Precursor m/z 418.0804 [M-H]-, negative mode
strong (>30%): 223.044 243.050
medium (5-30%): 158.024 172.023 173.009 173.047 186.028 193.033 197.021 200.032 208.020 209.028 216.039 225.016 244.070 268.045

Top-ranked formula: C15H16F3N5O4S. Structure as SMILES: COc1ccc(-n2ncc(C(=O)NC3CS(=O)(=O)C3(C)C)c2C(F)(F)F)nn1. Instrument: Bruker timsTOF Pro 2. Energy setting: 40 eV. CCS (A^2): 195.4.
